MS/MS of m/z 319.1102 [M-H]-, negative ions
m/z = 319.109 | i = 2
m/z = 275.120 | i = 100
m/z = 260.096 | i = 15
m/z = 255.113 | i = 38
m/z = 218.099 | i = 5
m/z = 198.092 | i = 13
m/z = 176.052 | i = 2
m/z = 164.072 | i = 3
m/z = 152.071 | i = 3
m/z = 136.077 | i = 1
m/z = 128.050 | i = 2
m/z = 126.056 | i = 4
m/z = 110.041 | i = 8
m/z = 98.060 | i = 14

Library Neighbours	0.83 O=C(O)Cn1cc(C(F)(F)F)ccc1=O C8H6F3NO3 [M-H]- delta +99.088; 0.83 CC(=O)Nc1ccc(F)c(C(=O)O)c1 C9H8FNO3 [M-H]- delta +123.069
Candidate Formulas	C16H17FN2O4 (+0.8 ppm), C10H23Cl2FN4O2 (-2.3 ppm), C14H14F2N6O (-7.0 ppm), C9H22F2N4O2S2 (+7.0 ppm), C12H13FN8O2 (+9.1 ppm); 59 CHNOPSFCl formulas within 10 ppm
Formula	C16H17FN2O4
Smiles	CN(C(=O)C1(C(=O)O)CC1)C1CCN(c2ccccc2F)C1=O
Instrument	Bruker timsTOF Pro 2
Collision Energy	20 eV
Ccs	188.8
